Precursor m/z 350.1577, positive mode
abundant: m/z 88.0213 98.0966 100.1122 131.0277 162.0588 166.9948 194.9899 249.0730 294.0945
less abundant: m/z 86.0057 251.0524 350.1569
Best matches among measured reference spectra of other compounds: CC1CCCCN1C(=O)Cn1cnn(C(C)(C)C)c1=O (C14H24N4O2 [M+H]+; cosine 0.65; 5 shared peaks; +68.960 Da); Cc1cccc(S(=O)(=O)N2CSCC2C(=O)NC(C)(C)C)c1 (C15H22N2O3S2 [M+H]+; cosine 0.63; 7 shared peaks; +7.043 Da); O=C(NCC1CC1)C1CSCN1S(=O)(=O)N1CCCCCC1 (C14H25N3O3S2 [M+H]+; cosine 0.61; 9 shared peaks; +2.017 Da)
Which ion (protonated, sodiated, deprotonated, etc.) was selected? [M+H]+
Neutral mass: 349.1494
From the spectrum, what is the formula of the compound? C14H27N3O3S2
Annotated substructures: amide, sulfonamide, thioether, piperidine
Report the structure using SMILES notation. S(=O)(=O)(N1CCCC(C)C1)N1CSCC1C(=O)NC(C)(C)C
Instrument: Bruker timsTOF Pro 2
Which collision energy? stepped 20/40/60 eV
CCS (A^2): 177.4
